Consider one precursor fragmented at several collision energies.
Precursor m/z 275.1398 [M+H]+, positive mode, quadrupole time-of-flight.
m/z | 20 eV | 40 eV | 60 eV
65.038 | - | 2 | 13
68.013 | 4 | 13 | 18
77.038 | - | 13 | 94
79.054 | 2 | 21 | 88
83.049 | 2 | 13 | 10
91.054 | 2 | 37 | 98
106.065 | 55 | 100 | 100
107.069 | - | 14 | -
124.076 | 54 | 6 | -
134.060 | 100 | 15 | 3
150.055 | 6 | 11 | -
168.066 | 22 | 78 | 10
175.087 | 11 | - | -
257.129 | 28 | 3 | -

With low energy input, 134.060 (C8H8NO+) is the prominent product ion; with high energy input, 106.065 (C7H8N+) is.
{"formula": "C15H18N2O3", "smiles": "o1nc(C(=O)Nc2ccc(C)cc2)cc1CCC(C)O"}
